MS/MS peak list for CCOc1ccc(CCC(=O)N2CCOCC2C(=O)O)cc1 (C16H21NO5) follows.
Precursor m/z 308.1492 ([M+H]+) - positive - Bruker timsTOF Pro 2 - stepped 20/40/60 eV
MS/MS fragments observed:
strong (>30%): 107.049 [C7H7O+] 132.066 [C5H10NO3+] 135.081 [C9H11O+] 86.060 [C4H8NO+]
medium (5-30%): 77.039 [C6H5+] 184.076 [C12H10NO+]
weak (<5%): 308.150 [C16H22NO5+] 79.054 [C6H7+] 156.081 [C11H10N+]
CCS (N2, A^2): 174.1
